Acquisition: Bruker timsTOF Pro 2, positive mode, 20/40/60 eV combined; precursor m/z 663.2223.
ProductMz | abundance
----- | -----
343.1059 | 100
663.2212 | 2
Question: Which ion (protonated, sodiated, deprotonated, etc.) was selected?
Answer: [2M+Na]+
Question: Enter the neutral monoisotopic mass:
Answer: 320.1161
Question: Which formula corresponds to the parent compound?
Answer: C19H16N2O3
